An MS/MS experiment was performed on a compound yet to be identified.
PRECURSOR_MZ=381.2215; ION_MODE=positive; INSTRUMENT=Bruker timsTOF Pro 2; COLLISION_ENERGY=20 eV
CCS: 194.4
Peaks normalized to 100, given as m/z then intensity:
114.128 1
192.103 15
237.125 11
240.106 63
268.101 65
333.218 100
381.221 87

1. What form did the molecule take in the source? [M+H]+
2. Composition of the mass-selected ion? C20H33N2O3S+
3. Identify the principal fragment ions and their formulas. 333.218 C19H29N2O3+; 268.101 C13H18NO3S+; 240.106 C12H18NO2S+; 237.125 C12H17N2O3+; 192.103 C11H14NO2+
4. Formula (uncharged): C20H32N2O3S
5. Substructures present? amide; imide; thioether
6. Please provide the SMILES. C1(=O)C2CCCCC2C(=O)N1C(CCSC)C(=O)NC1CCCCCC1
